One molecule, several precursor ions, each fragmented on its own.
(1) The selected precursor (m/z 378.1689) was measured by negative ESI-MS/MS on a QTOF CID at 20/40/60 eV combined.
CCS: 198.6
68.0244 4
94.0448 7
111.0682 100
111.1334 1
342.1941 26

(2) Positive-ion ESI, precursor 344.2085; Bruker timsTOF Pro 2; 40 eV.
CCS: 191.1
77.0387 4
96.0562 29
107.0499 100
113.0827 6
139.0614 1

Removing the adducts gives 343.1995 from 378.1689 as [M+Cl]-; 343.2012 from 344.2085 as [M+H]+.
1. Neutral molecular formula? C18H25N5O2
2. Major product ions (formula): from the [M+Cl]- precursor, 342.1941 C18H24N5O2-, 111.0682 C4H7N4-, 68.0244 C2H2N3-
3. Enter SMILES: CC(NC(=O)NCc1ccc(OC2CCCCC2)cc1)c1nc[nH]n1
